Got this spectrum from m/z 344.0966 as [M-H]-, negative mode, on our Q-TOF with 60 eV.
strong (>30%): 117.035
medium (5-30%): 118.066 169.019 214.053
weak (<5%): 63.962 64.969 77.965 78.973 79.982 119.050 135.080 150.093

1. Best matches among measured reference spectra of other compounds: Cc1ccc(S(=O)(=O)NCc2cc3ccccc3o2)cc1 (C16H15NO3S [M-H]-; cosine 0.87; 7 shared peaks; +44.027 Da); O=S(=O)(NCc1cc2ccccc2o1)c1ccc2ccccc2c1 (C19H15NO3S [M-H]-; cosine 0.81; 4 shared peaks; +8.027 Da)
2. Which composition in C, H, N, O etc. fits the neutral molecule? C18H19NO4S
3. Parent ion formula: C18H18NO4S-
4. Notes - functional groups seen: methoxy, sulfonamide, benzene ring, furan
5. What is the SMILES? COCCc1ccc(S(=O)(=O)NCc2cc3ccccc3o2)cc1
